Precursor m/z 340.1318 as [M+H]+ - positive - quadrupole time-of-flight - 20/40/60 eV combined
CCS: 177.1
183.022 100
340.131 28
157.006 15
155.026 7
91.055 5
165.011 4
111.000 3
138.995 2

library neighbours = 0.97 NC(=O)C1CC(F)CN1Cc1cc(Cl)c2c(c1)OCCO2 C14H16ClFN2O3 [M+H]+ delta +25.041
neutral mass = 339.1237
formula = C17H22ClNO4
fragments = 183.022 C9H8ClO2+; 165.011 C9H6ClO+; 157.006 C7H6ClO2+; 155.026 C8H8ClO+; 91.055 C7H7+
smiles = O=C(O)CC1CCCN(Cc2cc(Cl)c3c(c2)OCCO3)CC1
name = 2-{1-[(8-chloro-2,3-dihydro-1,4-benzodioxin-6-yl)methyl]azepan-4-yl}acetic acid
